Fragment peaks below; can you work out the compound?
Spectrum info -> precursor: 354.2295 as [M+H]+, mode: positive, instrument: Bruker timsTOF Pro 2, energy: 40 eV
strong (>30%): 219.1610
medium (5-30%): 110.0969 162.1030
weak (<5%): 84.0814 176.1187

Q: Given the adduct [M+H]+, what is the neutral mass? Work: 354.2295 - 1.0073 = 353.2222 Da.
Formula: C20H27N5O, +1.9 ppm, RDBE 10 (one of 22 candidates at 10 ppm).
Consistent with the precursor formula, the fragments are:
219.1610 C12H19N4+, loss of C8H9NO
176.1187 C10H14N3+, loss of C10H14N2O
162.1030 C9H12N3+, loss of C11H16N2O
110.0969 C7H12N+, loss of C13H16N4O
Proposed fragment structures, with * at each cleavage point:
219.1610 *C(C)N1CCC(c2n[nH]c(C3CC3)n2)CC1
176.1187 *CCC(CC*)c1n[nH]c(C2CC2)n1
110.0969 *C1CCN(C(*)C)CC1
Match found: C20H27N5O / CC(C(=O)N(C)c1ccccc1)N1CCC(c2n[nH]c(C3CC3)n2)CC1
